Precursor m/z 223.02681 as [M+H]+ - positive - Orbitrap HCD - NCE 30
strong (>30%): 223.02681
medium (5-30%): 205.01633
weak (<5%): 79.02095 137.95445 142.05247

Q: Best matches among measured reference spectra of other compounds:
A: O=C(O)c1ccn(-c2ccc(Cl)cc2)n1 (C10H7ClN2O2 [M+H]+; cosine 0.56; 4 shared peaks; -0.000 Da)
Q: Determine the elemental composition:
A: C10H7ClN2O2
Q: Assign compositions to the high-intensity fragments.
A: 205.01633 C10H6ClN2O+, 142.05247 C9H6N2+
Q: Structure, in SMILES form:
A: O=C(O)c1ccn(-c2cccc(Cl)c2)n1
Q: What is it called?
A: 1-(3-chlorophenyl)-1H-pyrazole-3-carboxylic acid
